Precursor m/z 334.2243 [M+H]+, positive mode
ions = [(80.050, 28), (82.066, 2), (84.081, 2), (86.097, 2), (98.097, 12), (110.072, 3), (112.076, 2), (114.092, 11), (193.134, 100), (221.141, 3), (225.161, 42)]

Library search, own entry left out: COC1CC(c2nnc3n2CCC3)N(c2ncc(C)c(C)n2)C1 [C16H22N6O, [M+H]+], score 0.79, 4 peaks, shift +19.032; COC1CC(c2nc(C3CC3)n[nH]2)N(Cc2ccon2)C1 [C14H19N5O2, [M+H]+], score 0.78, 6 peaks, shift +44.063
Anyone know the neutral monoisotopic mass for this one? 333.2165
Best-fit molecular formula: C17H27N5O2
Give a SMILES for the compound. COC1CC(c2nnc3n2CCC3)N(CC(=O)N2CCCCC2)C1
Instrument: Bruker timsTOF Pro 2
CE: 40 eV
Collision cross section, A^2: 183.7
